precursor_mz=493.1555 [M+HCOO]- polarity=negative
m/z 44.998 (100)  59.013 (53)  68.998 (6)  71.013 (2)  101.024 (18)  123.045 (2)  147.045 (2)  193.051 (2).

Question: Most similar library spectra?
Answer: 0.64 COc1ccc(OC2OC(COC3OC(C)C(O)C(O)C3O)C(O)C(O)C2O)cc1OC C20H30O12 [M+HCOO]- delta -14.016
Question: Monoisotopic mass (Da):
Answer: 448.1581
Question: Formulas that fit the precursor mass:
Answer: C19H28O12 (-1.7 ppm), C14H25N8O7P (-2.4 ppm), C12H24F3N8O5P (+3.0 ppm), C18H26ClF5N2O3 (+4.7 ppm); 125 CHNOPSFCl formulas within 5 ppm
Question: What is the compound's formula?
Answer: C19H28O12
Question: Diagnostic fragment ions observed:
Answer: 59.013 = acetate or sugar cross-ring ion
Question: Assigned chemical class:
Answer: Lipids and lipid-like molecules > Prenol lipids > Terpene glycosides
Question: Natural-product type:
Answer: Terpenoids > Monoterpenoids
Question: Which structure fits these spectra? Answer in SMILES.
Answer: COC(=O)C1=COC(OC2OC(CO)C(O)C(O)C2O)C2C1C(O)CC2(C)OC(C)=O
Question: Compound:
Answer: 8-O-Acetyl shanzhiside methyl ester
Question: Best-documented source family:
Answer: Lamiaceae
Question: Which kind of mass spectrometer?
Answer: Orbitrap ID-X
Question: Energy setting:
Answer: NCE 60%
